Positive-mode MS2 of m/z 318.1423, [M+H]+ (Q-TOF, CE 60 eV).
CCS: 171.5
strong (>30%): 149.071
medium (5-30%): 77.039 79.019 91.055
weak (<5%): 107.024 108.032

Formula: C17H17F2N3O
Smiles: O=C(c1cc2n(n1)CCCC2)N1CCc2c(F)ccc(F)c2C1
